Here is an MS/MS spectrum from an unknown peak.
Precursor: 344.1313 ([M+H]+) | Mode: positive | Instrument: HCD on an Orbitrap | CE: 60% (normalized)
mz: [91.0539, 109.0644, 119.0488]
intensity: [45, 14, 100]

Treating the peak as [M+H]+ leaves a neutral of 344.1313 - 1.0073 = 343.1240 Da.
Formula: C19H21NO3S, -0.6 ppm, RDBE 10 (one of 29 candidates at 5 ppm).
Proposed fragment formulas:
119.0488 C8H7O+, loss of C11H15NO2S
91.0539 C7H7+, loss of C12H15NO3S
These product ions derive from CCOC(=O)c1c(NC(=O)c2cccc(C)c2)sc2c1CCCC2, molecular formula C19H21NO3S.
